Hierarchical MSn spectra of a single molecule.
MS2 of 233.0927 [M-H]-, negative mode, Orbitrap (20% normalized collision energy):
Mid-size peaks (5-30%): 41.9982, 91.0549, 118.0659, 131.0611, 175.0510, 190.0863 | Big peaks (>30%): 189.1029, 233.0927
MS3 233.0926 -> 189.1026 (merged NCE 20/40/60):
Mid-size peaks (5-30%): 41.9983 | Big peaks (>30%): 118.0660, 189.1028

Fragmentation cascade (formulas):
C12H13N2O3- -(CO2)-> C11H13N2O-
Question: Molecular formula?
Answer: C12H14N2O3
Question: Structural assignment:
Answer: O=C(O)CN1CCC(c2ccccc2)NC1=O
